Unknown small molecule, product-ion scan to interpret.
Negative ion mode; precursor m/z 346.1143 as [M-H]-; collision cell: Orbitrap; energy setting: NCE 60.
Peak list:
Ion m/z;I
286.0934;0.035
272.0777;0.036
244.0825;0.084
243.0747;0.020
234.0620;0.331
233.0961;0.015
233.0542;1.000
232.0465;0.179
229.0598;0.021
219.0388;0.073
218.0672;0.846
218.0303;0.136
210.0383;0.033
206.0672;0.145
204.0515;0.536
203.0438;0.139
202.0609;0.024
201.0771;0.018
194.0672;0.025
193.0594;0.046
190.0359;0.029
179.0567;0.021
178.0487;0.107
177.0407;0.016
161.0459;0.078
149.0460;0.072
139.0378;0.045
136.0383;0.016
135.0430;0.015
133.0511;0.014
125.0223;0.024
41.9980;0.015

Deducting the [M-H]- adduct from the precursor gives 346.1143 + 1.0073 = 347.1216 Da.
5 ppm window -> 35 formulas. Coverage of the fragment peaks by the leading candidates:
C15H20ClF2N3O2 +1.1 ppm, 90%
C15H25NO4S2 -2.7 ppm, 96%
C13H19F2N5O2S -3.4 ppm, 98%
C15H17N5O5 -4.0 ppm, 100%
C13H24F3NO2S2 +4.4 ppm, 94%
On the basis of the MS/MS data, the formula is C15H17N5O5 (-4.0 ppm; 10 rings and double bonds).
The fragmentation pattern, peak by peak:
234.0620 C9H8N5O3-, loss of C6H8O2
233.0542 C9H7N5O3-, loss of C6H9O2
232.0465 C9H6N5O3-, loss of C6H10O2
218.0672 C9H8N5O2-, loss of C6H8O3
204.0515 C8H6N5O2-, loss of C7H10O3
Substructure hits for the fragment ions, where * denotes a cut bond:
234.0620 *Nc1nc2c(c(=O)n(C)c(=O)n2C)n1CC(*)=O
233.0542 *Nc1nc2c(c(=O)n(C)c(=O)n2C)n1CC(*)=O
232.0465 *Nc1nc2c(c(=O)n(C)c(=O)n2C)n1CC(*)=O
218.0672 *CNc1nc2c(c(=O)n(C)c(=O)n2C)n1C*
Pretty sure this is COC(=O)Cn1c(NCc2ccco2)nc2c1c(=O)n(C)c(=O)n2C - formula checks out as C15H17N5O5.
